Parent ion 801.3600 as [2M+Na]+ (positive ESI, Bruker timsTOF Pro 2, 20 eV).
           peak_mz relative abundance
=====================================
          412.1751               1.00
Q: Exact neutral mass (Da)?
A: 389.1852
Q: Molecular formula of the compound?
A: C22H23N5O2
